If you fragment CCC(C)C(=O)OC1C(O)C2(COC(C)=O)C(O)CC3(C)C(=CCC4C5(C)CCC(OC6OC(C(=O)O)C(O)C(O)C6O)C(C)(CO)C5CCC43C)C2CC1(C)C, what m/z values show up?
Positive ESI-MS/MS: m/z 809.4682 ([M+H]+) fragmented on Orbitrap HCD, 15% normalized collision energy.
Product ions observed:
<peaks>
	[189.1628, 20]
	[197.1328, 27]
	[205.1586, 37]
	[207.1740, 37]
	[211.1480, 49]
	[229.1592, 42]
	[359.2742, 30]
	[377.2838, 29]
	[417.3158, 74]
	[435.3264, 100]
	[453.3372, 22]
	[611.3576, 50]
	[629.3683, 35]
</peaks>
